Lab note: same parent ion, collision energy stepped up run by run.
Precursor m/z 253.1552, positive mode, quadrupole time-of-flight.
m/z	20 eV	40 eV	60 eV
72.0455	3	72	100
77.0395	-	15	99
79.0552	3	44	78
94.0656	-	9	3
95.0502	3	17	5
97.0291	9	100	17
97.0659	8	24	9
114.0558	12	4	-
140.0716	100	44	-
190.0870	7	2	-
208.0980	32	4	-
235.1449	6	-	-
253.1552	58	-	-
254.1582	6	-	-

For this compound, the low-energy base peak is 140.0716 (C7H10NO2+) and the high-energy base peak is 72.0455 (C3H6NO+).
- Adduct: [M+H]+
- Determine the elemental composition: C13H20N2O3
- Which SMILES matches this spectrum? CN(C)C(=O)C1(C(=O)NC2CC3CCC2O3)CC1
